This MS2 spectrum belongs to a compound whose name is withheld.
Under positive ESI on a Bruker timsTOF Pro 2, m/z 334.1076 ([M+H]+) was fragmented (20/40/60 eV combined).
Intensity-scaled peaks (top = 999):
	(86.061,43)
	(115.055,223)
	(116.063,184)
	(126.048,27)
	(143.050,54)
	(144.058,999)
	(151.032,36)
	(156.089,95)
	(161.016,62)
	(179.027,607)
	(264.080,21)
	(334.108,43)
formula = C15H16ClN5O2
smiles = c1cccc(Cl)c1C1CC1C(=O)N1CCOCC1c1nnn[nH]1
name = rac-4-[(1R,2R)-2-(2-chlorophenyl)cyclopropanecarbonyl]-3-(1H-1,2,3,4-tetrazol-5-yl)morpholine
